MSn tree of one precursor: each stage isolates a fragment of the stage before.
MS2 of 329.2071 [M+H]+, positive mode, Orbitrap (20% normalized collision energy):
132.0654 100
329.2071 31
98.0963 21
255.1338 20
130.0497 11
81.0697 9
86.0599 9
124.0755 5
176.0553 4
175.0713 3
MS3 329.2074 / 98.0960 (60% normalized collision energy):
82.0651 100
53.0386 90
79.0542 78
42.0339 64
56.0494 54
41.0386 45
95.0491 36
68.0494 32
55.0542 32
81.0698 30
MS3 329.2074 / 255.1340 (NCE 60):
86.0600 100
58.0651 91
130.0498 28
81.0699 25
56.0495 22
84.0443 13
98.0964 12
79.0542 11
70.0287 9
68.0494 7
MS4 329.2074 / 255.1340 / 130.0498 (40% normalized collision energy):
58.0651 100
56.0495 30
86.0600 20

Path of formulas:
C16H29N2O5+, minus C10H17NO5 gives C6H12N+
C16H29N2O5+, minus C4H10O gives C12H19N2O4+, minus C7H11NO gives C5H8NO3+
formula	C16H28N2O5
smiles	C(=O)(O)C1CN(C(=O)NC2CC(OCCCC)C2(C)C)CCO1
